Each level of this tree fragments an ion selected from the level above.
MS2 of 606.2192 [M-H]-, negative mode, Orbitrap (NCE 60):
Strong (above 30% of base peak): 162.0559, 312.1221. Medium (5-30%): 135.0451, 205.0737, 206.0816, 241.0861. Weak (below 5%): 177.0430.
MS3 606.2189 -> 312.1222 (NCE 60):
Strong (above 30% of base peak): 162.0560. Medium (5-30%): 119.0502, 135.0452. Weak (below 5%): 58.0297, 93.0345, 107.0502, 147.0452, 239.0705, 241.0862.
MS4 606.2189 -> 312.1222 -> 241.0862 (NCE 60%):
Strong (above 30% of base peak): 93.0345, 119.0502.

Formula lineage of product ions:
C29H36NO13- -(C11H18O9)-> C18H18NO4- -(C3H5NO)-> C15H13O3-
formula	C29H37NO13
class	Benzylisoquinolines
smiles	CC(=O)N1CCc2ccc(O)c(OC3OC(COC4OCC(O)(CO)C4O)C(O)C(O)C3O)c2C1Cc1ccc(O)cc1
